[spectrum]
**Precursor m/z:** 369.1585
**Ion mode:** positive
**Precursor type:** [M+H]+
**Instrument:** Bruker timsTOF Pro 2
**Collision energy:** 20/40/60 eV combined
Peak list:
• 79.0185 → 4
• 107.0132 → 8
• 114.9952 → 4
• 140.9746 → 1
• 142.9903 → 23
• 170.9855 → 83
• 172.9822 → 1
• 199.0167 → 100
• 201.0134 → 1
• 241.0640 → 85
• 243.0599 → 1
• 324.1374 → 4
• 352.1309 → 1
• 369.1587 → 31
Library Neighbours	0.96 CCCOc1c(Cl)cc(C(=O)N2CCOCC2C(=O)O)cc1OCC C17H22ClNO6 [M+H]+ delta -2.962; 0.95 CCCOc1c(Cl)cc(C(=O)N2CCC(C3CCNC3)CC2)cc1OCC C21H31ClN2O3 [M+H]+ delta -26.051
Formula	C18H25ClN2O4
Fragments	324.1374 C17H23ClNO3+, 199.0167 C9H8ClO3+, 79.0185 C5H3O+
Smiles	c1(C(=O)N2CCC(C)(C(N)=O)C2)cc(Cl)c(OCCC)c(OCC)c1
